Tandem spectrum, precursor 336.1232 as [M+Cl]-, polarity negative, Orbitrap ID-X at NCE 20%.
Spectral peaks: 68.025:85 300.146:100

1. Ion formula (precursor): C15H19ClN5O2-
2. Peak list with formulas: 300.146 C15H18N5O2-; 68.025 C2H2N3-
3. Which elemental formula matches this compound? C15H19N5O2
4. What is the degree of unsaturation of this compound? 9
5. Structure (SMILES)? COc1cccc(NC(=O)N2CCCC2Cn2cncn2)c1
